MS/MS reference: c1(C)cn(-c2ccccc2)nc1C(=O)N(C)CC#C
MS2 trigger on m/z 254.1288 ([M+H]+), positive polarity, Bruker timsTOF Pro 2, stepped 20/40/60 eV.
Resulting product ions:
# MZ;I(rel);label
77.0395;0.11;C6H5+
103.0548;0.02;
104.0504;0.04;
117.0579;0.04;
128.0506;0.06;C9H6N+
130.0657;0.07;
142.0533;0.10;C9H6N2+
155.0612;0.03;C10H7N2+
185.0719;1.00;C11H9N2O+
CCS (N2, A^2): 159.1
